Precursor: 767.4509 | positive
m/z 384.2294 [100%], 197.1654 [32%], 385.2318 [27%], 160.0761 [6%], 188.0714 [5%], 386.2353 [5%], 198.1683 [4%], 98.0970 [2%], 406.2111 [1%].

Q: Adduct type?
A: [2M+H]+
Q: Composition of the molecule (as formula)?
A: C22H29N3O3
Q: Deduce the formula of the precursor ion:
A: C44H59N6O6+
Q: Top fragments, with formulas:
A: 384.2294 C22H30N3O3+; 197.1654 C11H21N2O+; 160.0761 C10H10NO+
Q: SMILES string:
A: COc1ccc2[nH]cc(CC(=O)N3CCC(CN4CCCCC4=O)CC3)c2c1
Q: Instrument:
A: Bruker timsTOF Pro 2
Q: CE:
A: stepped 20/40/60 eV
Q: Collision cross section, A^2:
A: 274.4
